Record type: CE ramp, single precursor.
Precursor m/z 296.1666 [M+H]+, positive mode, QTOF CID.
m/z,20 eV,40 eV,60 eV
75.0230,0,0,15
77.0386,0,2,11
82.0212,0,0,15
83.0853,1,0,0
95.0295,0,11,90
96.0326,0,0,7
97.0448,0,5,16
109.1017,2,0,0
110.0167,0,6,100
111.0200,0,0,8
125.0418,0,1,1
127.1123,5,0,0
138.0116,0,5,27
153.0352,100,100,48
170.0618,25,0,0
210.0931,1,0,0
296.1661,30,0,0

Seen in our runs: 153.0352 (C8H6FO2+) tops the low-energy scan, 110.0167 (C6H3FO+) tops the high-energy scan.
Which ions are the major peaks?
170.0618 C8H9FNO2+, 153.0352 C8H6FO2+, 138.0116 C7H3FO2+, 110.0167 C6H3FO+, 97.0448 C6H6F+, 95.0295 C6H4F+, 82.0212 C5H3F+, 77.0386 C6H5+
Neutral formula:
C16H22FNO3
Any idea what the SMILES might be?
CCC(NC(=O)c1cc(F)ccc1OC)C1CCOCC1
